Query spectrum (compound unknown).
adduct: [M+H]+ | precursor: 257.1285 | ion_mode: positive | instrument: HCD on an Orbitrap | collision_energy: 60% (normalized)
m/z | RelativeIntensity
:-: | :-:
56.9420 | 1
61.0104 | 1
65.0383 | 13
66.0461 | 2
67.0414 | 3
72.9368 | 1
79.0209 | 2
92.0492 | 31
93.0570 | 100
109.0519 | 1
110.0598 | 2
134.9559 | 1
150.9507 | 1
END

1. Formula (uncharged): C15H16N2O2
2. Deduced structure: CCC(=O)Nc1cccc(OCc2cccnc2)c1
